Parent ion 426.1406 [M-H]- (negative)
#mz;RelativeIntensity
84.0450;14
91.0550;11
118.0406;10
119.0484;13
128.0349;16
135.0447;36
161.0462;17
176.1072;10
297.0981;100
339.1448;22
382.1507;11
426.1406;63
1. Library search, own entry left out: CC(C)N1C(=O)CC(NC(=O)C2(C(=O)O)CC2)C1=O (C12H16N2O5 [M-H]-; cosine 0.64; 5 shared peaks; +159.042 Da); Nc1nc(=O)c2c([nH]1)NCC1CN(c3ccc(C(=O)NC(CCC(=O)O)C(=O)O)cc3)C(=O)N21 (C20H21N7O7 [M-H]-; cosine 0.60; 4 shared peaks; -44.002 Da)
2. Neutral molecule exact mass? 427.1492
3. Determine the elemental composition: C20H21N5O6
4. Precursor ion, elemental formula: C20H20N5O6-
5. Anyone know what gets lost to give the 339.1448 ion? C2HNO3
6. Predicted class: Organic acids and derivatives > Carboxylic acids and derivatives > Amino acids, peptides, and analogues
7. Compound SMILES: Nc1nc(=O)c2c(CCc3ccc(C(=O)NC(CCC(=O)O)C(=O)O)cc3)c[nH]c2[nH]1
8. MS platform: Orbitrap ID-X, MSn scans merged into one pseudo-MS2
9. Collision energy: NCE 20/30/40/60 merged
